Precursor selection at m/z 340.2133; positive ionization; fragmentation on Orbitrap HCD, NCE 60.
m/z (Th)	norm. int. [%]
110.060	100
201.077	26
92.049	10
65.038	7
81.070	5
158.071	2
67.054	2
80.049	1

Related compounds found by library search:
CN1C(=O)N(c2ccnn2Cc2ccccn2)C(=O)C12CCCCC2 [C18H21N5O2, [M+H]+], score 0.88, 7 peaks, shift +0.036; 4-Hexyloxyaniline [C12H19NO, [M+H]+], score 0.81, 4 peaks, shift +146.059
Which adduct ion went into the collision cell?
[M+H]+
What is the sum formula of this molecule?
C19H25N5O
Structural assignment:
CC1CCN(C(=O)Nc2cnn(Cc3ccccn3)c2)CC12CCC2
